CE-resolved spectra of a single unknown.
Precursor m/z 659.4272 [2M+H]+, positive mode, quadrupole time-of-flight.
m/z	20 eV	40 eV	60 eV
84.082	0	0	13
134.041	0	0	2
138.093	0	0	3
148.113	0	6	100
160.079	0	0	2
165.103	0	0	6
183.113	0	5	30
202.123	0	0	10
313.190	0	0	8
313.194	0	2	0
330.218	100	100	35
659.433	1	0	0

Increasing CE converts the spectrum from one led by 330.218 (C19H28N3O2+) to one led by 148.113 (C10H14N+).
Fragments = 330.218 C19H28N3O2+; 202.123 C13H16NO+; 183.113 C9H15N2O2+; 148.113 C10H14N+; 84.082 C5H10N+
Formula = C19H27N3O2
Smiles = Cc1cc(C)c(N2CC(C(=O)N3CCCC(N)C3)CC2=O)c(C)c1
